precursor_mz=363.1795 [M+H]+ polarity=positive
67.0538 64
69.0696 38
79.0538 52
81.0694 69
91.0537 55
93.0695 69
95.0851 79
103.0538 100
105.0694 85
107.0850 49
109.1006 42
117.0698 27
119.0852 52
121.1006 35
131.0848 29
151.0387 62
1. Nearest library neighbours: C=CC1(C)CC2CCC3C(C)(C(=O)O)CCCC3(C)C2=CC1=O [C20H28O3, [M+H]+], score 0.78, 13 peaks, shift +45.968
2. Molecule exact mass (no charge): 362.1729
3. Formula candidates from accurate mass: C17H18N10 (+1.7 ppm), C20H26O6 (-2.0 ppm), C13H23FN6O5 (+2.3 ppm), C18H26ClF3N2 (-4.0 ppm); 32 CHNOPSFCl formulas within 5 ppm
4. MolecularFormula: C20H26O6
5. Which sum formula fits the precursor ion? C20H27O6+
6. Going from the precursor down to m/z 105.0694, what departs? C12H18O6
7. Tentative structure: C12CCC3C(=C)C(=O)C1(C(=O)OC1CCC(C)(C)C4C(O)OCC142)C3O
8. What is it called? Enmein, 13-deoxy-19-hydroxy-, (19R)-
9. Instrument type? Orbitrap ID-X
10. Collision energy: NCE 60
